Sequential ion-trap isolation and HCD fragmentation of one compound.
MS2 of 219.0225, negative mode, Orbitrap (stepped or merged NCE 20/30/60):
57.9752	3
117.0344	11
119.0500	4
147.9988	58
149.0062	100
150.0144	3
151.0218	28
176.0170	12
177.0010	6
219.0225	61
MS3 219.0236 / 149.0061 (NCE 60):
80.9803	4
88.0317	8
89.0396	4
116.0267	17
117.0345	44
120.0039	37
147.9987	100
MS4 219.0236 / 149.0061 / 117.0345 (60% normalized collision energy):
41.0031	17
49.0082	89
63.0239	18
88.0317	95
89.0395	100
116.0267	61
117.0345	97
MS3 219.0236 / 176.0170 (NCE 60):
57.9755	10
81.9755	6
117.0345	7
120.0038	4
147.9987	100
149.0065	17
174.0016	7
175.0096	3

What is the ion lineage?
C10H7N2O2S-, minus C2H2N2O gives C8H5OS-, minus S gives C8H5O-
C10H7N2O2S-, minus CHNO gives C9H6NOS-
{"adduct": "[M-H]-", "formula": "C10H8N2O2S", "class": "Phenols / 1-hydroxy-2-unsubstituted benzenoids", "smiles": "NC1=NC(=O)C(=Cc2ccc(O)cc2)S1"}
